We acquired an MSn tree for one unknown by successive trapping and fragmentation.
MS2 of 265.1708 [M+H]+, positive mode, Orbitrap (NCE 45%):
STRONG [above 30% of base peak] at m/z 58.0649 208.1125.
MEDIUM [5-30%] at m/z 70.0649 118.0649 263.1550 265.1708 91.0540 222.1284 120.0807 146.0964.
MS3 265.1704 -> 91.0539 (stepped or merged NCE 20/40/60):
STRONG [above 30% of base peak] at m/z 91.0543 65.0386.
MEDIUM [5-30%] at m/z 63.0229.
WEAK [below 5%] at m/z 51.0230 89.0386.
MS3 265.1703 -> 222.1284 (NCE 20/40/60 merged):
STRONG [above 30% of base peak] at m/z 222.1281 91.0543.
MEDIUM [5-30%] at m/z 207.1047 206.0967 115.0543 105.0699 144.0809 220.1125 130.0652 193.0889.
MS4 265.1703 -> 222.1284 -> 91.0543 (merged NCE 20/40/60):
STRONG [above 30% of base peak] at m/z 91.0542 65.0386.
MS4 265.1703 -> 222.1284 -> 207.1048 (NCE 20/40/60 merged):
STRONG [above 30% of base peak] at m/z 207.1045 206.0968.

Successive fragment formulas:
C18H21N2+ -(C11H14N2)-> C7H7+
C18H21N2+ -(C2H5N)-> C16H16N+ -(C9H9N)-> C7H7+
C18H21N2+ -(C2H5N)-> C16H16N+ -(CH3)-> C15H13N+
FORMULA: C18H20N2
SMILES: CN1CCN2c3ccccc3Cc3ccccc3C2C1
NAME: mianserin
